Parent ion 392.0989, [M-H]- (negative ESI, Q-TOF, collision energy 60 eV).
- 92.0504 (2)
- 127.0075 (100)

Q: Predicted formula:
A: C19H18ClF2N3O2
Q: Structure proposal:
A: c1cccc(NC(=O)C2CCC(F)(F)CC2)c1C(=O)Nc1ccc(Cl)cn1
